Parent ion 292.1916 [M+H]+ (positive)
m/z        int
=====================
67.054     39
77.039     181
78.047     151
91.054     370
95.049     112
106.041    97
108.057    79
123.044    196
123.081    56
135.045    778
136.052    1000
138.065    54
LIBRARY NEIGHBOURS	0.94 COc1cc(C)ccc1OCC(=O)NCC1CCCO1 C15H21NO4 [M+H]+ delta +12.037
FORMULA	C17H25NO3
FRAGMENTS	136.052 C8H8O2+; 135.045 C8H7O2+; 123.044 C7H7O2+; 106.041 C7H6O+; 95.049 C6H7O+; 91.054 C7H7+; 78.047 C6H6+; 77.039 C6H5+
DIAGNOSTIC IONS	77.039 = phenyl
GROUPS	amide; methoxy; benzene ring
SMILES	COc1cc(C)ccc1OCC(=O)NC1CCCCCC1
INSTRUMENT	Bruker timsTOF Pro 2
COLLISION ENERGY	60 eV
CCS	176.0
